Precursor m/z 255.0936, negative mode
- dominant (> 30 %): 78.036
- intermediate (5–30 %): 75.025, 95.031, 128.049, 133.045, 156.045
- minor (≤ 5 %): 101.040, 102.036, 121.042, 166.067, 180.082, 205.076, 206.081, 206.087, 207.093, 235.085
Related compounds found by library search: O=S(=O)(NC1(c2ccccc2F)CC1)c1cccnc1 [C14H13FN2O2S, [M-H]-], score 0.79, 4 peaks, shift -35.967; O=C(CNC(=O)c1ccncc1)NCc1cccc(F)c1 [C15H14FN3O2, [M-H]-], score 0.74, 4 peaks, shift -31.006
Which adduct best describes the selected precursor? [M-H]-
Neutral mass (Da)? 256.1012
Possible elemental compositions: C15H13FN2O (-1.2 ppm), C10H13F5N2 (+3.9 ppm), C8H10F2N8 (+4.8 ppm), C13H18FO2P (-7.7 ppm); 19 CHNOPSFCl formulas within 10 ppm
So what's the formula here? C15H13FN2O
Formula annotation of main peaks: 156.045 C10H6NO-, 133.045 C9H6F-, 128.049 C9H6N-, 121.042 C6H5N2O-, 95.031 C6H4F-
Structure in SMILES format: O=C(NC1CC1c1ccccc1F)c1ccncc1
Instrument: Bruker timsTOF Pro 2
Energy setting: 40 eV
CCS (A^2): 160.5
